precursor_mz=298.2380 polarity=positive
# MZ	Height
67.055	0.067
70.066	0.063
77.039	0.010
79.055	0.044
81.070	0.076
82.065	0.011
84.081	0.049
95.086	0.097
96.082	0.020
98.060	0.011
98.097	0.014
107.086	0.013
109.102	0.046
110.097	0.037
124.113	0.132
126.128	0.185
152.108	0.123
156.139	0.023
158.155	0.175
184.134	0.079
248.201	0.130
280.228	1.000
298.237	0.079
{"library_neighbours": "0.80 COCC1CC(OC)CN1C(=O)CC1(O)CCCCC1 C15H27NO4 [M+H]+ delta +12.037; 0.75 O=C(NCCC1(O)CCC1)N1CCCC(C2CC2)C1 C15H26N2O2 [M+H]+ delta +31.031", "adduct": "[M+H]+", "neutral_mass": "297.2304", "formula": "C17H31NO3", "groups": "amide; alcohol; methoxy", "smiles": "COCCC1CCCCN(C(=O)CC2(O)CCCCC2)C1", "instrument": "Bruker timsTOF Pro 2", "collision_energy": "20/40/60 eV combined", "ccs": "171.9"}
